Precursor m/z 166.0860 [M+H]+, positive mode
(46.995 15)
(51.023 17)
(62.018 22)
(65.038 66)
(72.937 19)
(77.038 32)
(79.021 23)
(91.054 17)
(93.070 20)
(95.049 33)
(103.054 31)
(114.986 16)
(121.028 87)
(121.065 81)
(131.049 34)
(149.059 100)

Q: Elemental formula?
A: C9H11NO2
Q: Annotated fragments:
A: 149.059 C9H9O2+; 131.049 C9H7O+; 121.065 C8H9O+; 121.028 C7H5O2+; 65.038 C5H5+
Q: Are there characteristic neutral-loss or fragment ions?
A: 77.038 = phenyl
Q: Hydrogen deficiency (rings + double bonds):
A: 5
Q: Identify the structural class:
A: Benzenoids > Benzene and substituted derivatives > Benzoic acids and derivatives
Q: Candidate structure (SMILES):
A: CCOc1ccccc1C(N)=O
Q: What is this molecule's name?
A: 2-ETHOXYBENZAMIDE
Q: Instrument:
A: Orbitrap ID-X, MSn scans merged into one pseudo-MS2
Q: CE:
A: NCE 20/30/40/60 merged
